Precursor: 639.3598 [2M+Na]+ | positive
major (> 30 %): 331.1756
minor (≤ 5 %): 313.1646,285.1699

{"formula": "C15H24N4O3", "instrument": "Bruker timsTOF Pro 2", "collision_energy": "20/40/60 eV combined", "ccs": "245.2"}
